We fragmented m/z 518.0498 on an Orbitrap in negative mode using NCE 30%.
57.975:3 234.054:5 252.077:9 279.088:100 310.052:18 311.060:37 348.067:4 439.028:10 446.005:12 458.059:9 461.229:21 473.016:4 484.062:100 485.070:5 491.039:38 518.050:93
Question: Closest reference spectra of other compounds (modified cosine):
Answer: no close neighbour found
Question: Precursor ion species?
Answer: [M-H]-
Question: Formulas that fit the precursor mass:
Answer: C24H12F6N3O2P (-0.1 ppm), C19H23Cl2N5O4S2 (+0.4 ppm), C21H19ClF4N3O2PS (+2.0 ppm), C14H23Cl2F4N5O3S2 (+2.9 ppm), C25H18ClN5O2S2 (-3.8 ppm); 284 CHNOPSFCl formulas within 5 ppm
Question: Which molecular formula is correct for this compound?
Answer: C25H18ClN5O2S2
Question: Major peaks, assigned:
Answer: 491.039 C24H16ClN4O2S2-, 279.088 C15H11N4O2-, 252.077 C14H10N3O2-
Question: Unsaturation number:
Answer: 19
Question: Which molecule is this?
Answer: Capadenoson
Question: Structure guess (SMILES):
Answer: N#Cc1c(N)nc(SCc2csc(-c3ccc(Cl)cc3)n2)c(C#N)c1-c1ccc(OCCO)cc1
